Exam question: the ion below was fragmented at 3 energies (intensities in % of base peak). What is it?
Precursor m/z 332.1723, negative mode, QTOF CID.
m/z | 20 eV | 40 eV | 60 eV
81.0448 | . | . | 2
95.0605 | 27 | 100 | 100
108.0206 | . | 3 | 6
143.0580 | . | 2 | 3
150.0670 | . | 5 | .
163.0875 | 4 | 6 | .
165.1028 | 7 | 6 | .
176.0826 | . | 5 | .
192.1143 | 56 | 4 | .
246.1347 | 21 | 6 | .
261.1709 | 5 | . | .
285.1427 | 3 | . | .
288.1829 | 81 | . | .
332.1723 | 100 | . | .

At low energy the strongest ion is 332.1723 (C16H22N5O3-), but at high energy 95.0605 (C5H7N2-) outgrows it.
Adduct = [M-H]-
Fragments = 288.1829 C15H22N5O-; 246.1347 C12H16N5O-; 192.1143 C10H14N3O-; 95.0605 C5H7N2-
Formula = C16H23N5O3
Name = 2-{4-[3-(3,5-dimethyl-1H-pyrazol-1-yl)butanamido]-1H-pyrazol-1-yl}-2-methylpropanoic acid
Smiles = CC(C)(C(=O)O)n1cc(NC(=O)CC(C)n2nc(C)cc2C)cn1
